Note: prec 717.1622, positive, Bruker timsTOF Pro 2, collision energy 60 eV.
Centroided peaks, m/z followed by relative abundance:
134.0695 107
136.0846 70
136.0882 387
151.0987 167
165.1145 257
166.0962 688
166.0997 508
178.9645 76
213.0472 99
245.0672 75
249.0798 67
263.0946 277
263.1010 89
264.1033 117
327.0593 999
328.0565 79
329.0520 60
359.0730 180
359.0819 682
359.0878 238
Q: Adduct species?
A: [2M+H]+
Q: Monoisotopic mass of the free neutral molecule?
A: 358.0769
Q: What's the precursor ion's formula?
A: C26H37N8O8S4+
Q: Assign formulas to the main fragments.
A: 166.0962 C8H12N3O+; 165.1145 C8H13N4+; 151.0987 C7H11N4+; 136.0882 C7H10N3+; 134.0695 C7H8N3+
Q: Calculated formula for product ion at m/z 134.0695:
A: C7H8N3+
Q: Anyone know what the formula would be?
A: C13H18N4O4S2
Q: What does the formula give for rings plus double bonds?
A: 7
Q: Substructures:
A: methoxy, sulfonamide, thiophene
Q: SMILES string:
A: n1c(COC)nn2c1C(NS(=O)(=O)c1sccc1OC)CCC2
